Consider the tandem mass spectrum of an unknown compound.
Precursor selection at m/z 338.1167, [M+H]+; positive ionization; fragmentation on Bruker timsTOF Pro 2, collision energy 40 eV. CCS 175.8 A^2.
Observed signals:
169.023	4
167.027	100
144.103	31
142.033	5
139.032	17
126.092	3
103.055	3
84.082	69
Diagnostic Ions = 84.082 = tetrahydropyridinium (piperidine type)
Formula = C17H20ClNO4
Rdbe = 8
Smiles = O=C(O)CC1CCCCN1C(=O)Cc1cc(Cl)cc2c1OCC2
